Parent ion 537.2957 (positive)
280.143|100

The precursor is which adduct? [2M+Na]+
What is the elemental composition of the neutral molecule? C15H19N3O
Major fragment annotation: 280.143 C15H19N3NaO+
Instrument: Bruker timsTOF Pro 2
CE: 20 eV
Collision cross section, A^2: 233.7
